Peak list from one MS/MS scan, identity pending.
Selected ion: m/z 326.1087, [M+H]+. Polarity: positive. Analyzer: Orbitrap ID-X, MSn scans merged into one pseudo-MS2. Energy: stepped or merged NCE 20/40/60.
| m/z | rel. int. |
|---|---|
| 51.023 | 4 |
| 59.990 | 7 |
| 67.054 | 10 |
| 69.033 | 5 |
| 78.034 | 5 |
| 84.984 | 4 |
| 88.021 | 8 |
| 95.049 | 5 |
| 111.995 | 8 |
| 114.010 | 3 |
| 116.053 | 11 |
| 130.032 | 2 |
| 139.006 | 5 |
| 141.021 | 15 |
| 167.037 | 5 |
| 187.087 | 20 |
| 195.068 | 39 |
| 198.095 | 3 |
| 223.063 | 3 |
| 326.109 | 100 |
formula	C15H20ClN3OS
smiles	C1CN(C(=O)C2CCCN(c3ccncc3Cl)C2)CCS1
name	4-[1-(3-chloropyridin-4-yl)piperidine-3-carbonyl]thiomorpholine
